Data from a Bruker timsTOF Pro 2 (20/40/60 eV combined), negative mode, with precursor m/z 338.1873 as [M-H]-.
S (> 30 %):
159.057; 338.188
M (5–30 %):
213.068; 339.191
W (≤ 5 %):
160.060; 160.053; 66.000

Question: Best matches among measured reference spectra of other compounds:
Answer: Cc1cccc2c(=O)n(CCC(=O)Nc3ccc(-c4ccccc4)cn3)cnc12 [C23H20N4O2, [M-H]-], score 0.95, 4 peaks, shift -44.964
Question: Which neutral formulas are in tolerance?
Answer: C20H25N3O2 (-0.3 ppm), C14H31Cl2N5 (-3.2 ppm), C13H22FN9O (+4.3 ppm), C14H30ClN3O4 (+6.2 ppm); 27 CHNOPSFCl formulas within 10 ppm
Question: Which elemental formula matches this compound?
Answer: C20H25N3O2
Question: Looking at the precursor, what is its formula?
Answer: C20H24N3O2-
Question: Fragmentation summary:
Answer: 213.068 C12H9N2O2-; 159.057 C9H7N2O-
Question: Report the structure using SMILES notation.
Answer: O=c1[nH]c(CCCC(=O)N2CCC(CC3CC3)C2)nc2ccccc12
Question: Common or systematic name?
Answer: 2-{4-[3-(cyclopropylmethyl)pyrrolidin-1-yl]-4-oxobutyl}-3,4-dihydroquinazolin-4-one
